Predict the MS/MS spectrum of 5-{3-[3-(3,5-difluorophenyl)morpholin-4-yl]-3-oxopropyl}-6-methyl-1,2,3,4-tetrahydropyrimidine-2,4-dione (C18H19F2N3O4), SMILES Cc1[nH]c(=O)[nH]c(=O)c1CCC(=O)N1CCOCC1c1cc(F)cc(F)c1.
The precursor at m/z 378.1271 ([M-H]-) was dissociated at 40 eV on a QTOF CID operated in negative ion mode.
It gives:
m/z (Th)	Abund	ion
125.0352	100	C5H5N2O2-
127.0362	47	C7H5F2-
137.0356	21	C6H5N2O2-
153.0152	56	C8H3F2O-
168.0629	76	C9H8F2N-
179.0463	10	C8H7N2O3-
192.0628	9	C11H8F2N-
378.1276	21	C18H18F2N3O4-
